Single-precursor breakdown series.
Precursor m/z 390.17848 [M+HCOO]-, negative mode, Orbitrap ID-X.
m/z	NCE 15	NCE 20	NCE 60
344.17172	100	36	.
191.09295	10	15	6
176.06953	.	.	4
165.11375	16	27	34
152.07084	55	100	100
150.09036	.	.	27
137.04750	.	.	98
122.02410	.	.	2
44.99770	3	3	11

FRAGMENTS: 344.17172 C17H22N5O3-
FORMULA: C17H23N5O3
SMILES: COc1cc(NC(=O)Nc2c(C)nc(N(C)C)nc2C)cc(OC)c1
